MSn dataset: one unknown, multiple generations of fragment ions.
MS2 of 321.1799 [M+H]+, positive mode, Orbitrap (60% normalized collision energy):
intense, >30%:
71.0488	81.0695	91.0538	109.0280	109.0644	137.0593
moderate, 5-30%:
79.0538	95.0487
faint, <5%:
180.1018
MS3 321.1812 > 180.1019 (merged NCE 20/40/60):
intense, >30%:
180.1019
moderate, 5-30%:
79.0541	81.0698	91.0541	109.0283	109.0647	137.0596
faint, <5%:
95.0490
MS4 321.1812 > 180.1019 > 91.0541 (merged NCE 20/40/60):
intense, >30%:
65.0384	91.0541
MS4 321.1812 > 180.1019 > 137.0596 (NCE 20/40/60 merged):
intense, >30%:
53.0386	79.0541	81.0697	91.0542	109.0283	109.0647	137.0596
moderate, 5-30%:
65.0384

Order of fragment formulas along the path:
C17H25N2O4+ -(C7H11NO2)-> C10H14NO2+ -(C3H7NO2)-> C7H7+
C17H25N2O4+ -(C7H11NO2)-> C10H14NO2+ -(C2H5N)-> C8H9O2+
Formula: C17H24N2O4
Structure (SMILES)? CC(C)c1ccoc1C(=O)N1CCN(C(=O)C2CCCO2)CC1
